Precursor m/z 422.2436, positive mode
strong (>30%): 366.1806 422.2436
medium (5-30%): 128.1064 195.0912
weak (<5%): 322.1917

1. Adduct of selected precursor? [M+H]+
2. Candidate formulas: C25H31N3O3 (-0.5 ppm), C18H28FN9O2 (+3.1 ppm), C15H32ClF4N7 (+4.6 ppm); 34 CHNOPSFCl formulas within 5 ppm
3. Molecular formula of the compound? C25H31N3O3
4. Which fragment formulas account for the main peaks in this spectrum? 366.1806 C21H24N3O3+, 322.1917 C20H24N3O+, 195.0912 C13H11N2+, 128.1064 C7H14NO+
5. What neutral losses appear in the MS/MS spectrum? C4H8 (butene) to 366.1806, C5H8O2 (a Boc group, as isobutene + CO2) to 322.1917
6. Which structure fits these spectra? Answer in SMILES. CC(C)(C)OC(=O)N1CCC(C(CO)n2c(-c3ccccc3)nc3ccccc32)CC1
7. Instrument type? Orbitrap ID-X
8. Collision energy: NCE 20
